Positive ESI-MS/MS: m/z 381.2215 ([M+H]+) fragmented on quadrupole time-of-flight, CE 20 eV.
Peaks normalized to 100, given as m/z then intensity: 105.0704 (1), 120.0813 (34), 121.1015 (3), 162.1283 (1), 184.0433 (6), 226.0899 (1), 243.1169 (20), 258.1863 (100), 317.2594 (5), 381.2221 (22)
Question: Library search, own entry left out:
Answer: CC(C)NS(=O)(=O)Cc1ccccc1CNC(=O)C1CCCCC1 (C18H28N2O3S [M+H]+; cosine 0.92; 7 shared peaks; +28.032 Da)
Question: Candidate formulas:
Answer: C20H32N2O3S (+2.3 ppm), C22H33ClO3 (+6.3 ppm), C13H29FN8O2S (+6.3 ppm); 49 CHNOPSFCl formulas within 10 ppm
Question: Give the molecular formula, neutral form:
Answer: C20H32N2O3S
Question: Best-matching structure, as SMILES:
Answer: CC(C)NS(=O)(=O)Cc1ccccc1CNC(=O)CCC1CCCCC1
Question: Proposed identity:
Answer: 3-cyclohexyl-N-[(2-{[(propan-2-yl)sulfamoyl]methyl}phenyl)methyl]propanamide
